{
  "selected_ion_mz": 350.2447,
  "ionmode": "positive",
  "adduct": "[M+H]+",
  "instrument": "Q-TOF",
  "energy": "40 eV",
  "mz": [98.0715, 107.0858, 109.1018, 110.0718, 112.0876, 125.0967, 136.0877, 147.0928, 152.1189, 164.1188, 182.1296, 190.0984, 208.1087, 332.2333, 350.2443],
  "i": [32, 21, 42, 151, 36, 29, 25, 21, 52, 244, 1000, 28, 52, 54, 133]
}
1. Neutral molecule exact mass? 349.2365
2. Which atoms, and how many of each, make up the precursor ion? C19H32N3O3+
3. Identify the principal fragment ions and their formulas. 332.2333 C19H30N3O2+; 208.1087 C10H14N3O2+; 182.1296 C9H16N3O+; 164.1188 C9H14N3+; 152.1189 C8H14N3+; 112.0876 C5H10N3+; 110.0718 C5H8N3+; 109.1018 C8H13+
4. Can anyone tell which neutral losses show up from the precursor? H2O (water) to 332.2333
5. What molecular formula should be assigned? C19H31N3O3
6. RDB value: 6
7. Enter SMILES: c1(C2CCCOC2)cc(NC(=O)CC2CCOC(C(C)C)C2)n(C)n1
